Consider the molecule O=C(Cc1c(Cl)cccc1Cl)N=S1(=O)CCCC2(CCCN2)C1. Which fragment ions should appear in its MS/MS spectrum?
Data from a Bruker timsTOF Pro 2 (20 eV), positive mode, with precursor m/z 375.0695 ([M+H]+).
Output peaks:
strong (>30%): 110.097 [C7H12N+] 172.079 [C8H14NOS+]
medium (5-30%): 122.097 [C8H12N+] 142.069 [C7H12NS+] 375.070 [C16H21Cl2N2O2S+]
weak (<5%): 96.081 [C6H10N+]
CCS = 177.2
